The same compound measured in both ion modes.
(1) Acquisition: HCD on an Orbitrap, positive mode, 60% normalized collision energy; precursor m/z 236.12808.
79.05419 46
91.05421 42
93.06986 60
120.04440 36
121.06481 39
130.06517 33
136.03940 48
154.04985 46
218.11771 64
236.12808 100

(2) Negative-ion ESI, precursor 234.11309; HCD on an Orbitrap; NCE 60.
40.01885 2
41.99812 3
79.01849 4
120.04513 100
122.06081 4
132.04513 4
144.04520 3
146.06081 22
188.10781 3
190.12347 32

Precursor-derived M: 235.1208 from 236.12808 as [M+H]+, 235.1204 from 234.11309 as [M-H]-.
1. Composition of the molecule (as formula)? C13H17NO3
2. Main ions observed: from the [M+H]+ precursor, 218.11771 C13H16NO2+; 154.04985 C7H8NO3+; 136.03940 C7H6NO2+; 130.06517 C9H8N+; 120.04440 C7H6NO+
3. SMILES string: CC(C)C1CCc2[nH]c(=O)c(C(=O)O)cc2C1
